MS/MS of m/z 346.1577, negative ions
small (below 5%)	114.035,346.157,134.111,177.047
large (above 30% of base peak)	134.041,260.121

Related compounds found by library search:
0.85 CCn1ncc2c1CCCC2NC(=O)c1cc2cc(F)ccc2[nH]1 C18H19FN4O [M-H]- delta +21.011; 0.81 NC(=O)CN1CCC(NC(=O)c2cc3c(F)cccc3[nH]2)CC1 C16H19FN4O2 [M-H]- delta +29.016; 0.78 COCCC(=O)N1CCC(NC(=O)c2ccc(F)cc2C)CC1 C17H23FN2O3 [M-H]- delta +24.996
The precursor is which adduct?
[M-H]-
So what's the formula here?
C18H22FN3O3
Assigned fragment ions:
260.121 C14H15FN3O-; 134.041 C8H5FN-; 114.035 C8H4N-
Detected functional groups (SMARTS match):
amide; carbamate; benzene ring; indole; piperidine; aryl fluoride
Structure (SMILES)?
CC(C)OC(=O)N1CCC(NC(=O)c2cc3c(F)cccc3[nH]2)CC1
Which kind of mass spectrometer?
Bruker timsTOF Pro 2
Collision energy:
40 eV
CCS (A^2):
194.9
